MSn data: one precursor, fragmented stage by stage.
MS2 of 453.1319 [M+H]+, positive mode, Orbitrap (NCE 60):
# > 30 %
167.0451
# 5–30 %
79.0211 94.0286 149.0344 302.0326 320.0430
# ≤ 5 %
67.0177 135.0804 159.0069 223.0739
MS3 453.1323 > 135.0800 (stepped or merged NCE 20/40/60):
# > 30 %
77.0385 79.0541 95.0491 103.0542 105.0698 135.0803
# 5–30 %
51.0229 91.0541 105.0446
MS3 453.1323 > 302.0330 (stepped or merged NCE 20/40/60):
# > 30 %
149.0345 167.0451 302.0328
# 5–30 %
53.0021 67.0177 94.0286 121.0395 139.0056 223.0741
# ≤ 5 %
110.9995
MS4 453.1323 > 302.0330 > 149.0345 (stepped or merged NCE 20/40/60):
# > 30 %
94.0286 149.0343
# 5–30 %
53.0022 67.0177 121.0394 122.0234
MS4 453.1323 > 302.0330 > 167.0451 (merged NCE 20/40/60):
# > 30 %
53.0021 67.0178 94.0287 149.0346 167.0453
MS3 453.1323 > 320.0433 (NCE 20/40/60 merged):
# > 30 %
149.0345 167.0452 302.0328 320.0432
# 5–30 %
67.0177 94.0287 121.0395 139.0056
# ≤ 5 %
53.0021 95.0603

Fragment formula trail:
C23H22ClN4O4+ -(C14H11ClN4O3)-> C9H11O+
C23H22ClN4O4+ -(C9H13NO)-> C14H9ClN3O3+ -(C7H4ClNO)-> C7H5N2O2+
{"formula": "C23H21ClN4O4", "smiles": "COc1ccccc1CCNC(=O)c1cn(C)c2c(=O)n(-c3ccc(Cl)cc3)c(=O)[nH]c12"}
